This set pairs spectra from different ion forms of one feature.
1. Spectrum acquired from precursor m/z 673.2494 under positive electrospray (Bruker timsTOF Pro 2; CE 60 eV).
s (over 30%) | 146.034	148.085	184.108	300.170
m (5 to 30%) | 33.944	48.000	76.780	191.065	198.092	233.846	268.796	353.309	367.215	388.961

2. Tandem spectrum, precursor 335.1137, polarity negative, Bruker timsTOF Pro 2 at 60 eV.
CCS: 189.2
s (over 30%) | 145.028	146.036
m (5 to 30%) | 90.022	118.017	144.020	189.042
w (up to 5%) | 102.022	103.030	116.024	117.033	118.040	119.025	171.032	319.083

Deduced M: 336.1211 from 673.2494 as [2M+H]+; 336.1210 from 335.1137 as [M-H]-.
Based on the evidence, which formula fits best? C18H16N4O3
Which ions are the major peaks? from the [2M+H]+ precursor, 146.034 C7H4N3O+
Can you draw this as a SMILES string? n1cc2nc[nH]c(=O)c2cc1C(=O)NC1CCc2c(OC)cccc21
Name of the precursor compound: N-(4-methoxy-2,3-dihydro-1H-inden-1-yl)-4-oxo-3H,4H-pyrido[3,4-d]pyrimidine-6-carboxamide
